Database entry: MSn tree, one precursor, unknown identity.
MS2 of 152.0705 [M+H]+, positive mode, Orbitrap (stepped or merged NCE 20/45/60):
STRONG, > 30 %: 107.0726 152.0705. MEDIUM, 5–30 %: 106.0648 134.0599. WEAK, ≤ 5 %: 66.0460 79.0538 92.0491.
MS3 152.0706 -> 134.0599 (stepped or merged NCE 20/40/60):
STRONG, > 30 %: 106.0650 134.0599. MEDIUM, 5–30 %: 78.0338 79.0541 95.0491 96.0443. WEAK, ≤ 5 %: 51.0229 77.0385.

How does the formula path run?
C8H10NO2+ -(H2O)-> C8H8NO+
formula	C8H9NO2
smiles	Cc1ncccc1CC(=O)O
